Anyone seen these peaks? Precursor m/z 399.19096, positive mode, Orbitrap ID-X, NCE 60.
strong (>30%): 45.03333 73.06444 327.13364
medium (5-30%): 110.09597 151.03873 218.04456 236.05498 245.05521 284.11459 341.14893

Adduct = [M+H]+
Formula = C22H26N2O5
Smiles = COCCCn1c(C2CCCCC2)nc2oc3cc(OC)ccc3c(=O)c2c1=O
